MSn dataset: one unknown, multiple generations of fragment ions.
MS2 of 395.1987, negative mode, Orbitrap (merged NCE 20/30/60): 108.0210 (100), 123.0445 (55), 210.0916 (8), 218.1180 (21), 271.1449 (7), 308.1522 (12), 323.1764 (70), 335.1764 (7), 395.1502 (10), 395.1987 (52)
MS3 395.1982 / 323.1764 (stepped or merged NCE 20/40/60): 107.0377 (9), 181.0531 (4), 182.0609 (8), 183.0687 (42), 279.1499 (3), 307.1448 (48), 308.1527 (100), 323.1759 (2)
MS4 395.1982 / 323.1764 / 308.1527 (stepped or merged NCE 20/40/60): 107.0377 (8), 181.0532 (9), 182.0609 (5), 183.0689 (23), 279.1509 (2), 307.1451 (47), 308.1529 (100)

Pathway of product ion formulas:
C23H27N2O4-, minus C3H4O2 gives C20H23N2O2-, minus CH3 gives C19H20N2O2-
Name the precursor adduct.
[M-H]-
Suggest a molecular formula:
C23H28N2O4
Top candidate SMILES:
COc1ccccc1OC(C)C(=O)Nc1cccc(C(=O)N2CCC(C)CC2)c1
